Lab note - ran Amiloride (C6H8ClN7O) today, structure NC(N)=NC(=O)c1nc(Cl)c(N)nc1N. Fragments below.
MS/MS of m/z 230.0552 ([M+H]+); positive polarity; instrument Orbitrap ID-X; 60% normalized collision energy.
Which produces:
m/z: 43.0291 60.0556 63.9948 88.9900 108.0430 116.0010 161.0226 189.0177
Relative intensity: 15 84 13 8 12 100 36 11
